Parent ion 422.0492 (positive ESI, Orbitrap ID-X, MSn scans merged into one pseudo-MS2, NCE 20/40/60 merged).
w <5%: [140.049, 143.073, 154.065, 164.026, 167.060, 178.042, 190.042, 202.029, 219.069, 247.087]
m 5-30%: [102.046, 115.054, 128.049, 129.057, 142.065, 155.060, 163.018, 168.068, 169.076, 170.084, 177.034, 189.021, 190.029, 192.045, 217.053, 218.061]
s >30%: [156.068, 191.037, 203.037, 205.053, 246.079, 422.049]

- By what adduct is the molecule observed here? [M+H]+
- Give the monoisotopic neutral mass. 421.0419
- Formula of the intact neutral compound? C19H17Cl2N3O2S
- Precursor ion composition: C19H18Cl2N3O2S+
- Which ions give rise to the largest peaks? 246.079 C13H13ClN3+; 205.053 C11H10ClN2+; 203.037 C11H8ClN2+; 191.037 C10H8ClN2+; 168.068 C11H8N2+; 156.068 C10H8N2+; 155.060 C10H7N2+; 129.057 C9H7N+
- In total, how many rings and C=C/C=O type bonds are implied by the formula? 12
- Ontology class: Piperazines
- Output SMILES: O=S(=O)(c1ccc(Cl)cc1)N1CCN(c2ccnc3cc(Cl)ccc23)CC1
